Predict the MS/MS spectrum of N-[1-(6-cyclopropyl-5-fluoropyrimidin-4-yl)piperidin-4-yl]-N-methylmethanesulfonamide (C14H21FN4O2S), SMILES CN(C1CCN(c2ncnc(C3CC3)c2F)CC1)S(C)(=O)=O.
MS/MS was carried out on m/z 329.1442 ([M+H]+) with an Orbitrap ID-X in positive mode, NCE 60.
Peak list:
ProductMz	Int. (%)
70.0650	29
84.0806	17
88.0555	13
160.0868	18
166.0774	52
172.0869	29
173.0948	22
174.1026	11
178.0776	9
180.0931	26
188.1182	100
192.0931	9
194.1088	16
200.1182	20
208.1246	24
209.1198	13
215.1293	25
220.1247	17
221.1199	14
235.1355	30
